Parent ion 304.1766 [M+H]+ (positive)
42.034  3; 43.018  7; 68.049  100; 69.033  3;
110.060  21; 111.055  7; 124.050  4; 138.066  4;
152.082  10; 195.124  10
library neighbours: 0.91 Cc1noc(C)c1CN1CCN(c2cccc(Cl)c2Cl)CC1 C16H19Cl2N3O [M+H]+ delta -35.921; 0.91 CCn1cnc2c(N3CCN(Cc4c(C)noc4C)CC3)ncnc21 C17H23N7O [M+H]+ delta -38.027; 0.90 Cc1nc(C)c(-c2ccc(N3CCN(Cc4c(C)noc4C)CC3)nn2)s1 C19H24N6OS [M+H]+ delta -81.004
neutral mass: 303.1695
formula: C15H21N5O2
fragments: 195.124 C9H15N4O+; 152.082 C7H10N3O+; 138.066 C6H8N3O+; 124.050 C5H6N3O+; 111.055 C5H7N2O+; 110.060 C6H8NO+; 68.049 C4H6N+
smiles: COc1cc(N2CCN(Cc3c(C)noc3C)CC2)ncn1
instrument: Orbitrap ID-X
collision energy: 60% (normalized)
